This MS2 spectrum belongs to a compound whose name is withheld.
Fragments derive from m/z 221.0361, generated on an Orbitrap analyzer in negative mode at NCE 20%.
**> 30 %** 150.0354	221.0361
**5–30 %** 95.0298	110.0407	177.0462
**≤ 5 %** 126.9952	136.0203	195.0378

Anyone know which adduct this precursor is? [M-H]-. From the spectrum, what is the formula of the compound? C10H7FN2O3. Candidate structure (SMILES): c1(-n2cc(O)c(C(=O)O)n2)ccc(F)cc1.
